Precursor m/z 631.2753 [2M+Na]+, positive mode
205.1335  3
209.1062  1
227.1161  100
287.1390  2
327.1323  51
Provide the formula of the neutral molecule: C16H20N2O4. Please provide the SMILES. CN(C(=O)CCC(=O)O)C1CCCN(c2ccccc2)C1=O. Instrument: Bruker timsTOF Pro 2. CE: 60 eV. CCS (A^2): 229.8.
